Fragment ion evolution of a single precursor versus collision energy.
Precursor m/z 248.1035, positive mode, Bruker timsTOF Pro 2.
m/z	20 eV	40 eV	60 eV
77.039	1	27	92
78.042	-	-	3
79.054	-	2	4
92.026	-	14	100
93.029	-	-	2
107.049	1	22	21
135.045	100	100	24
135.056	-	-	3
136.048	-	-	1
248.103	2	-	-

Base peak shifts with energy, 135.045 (C8H7O2+) first, then 92.026 (C4H2N3+) at the top of the ramp.
Q: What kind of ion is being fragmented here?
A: [M+H]+
Q: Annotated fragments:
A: 135.045 C8H7O2+, 107.049 C7H7O+, 92.026 C4H2N3+, 77.039 C6H5+
Q: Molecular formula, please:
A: C12H13N3O3
Q: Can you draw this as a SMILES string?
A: CCc1nonc1NC(=O)c1ccc(OC)cc1
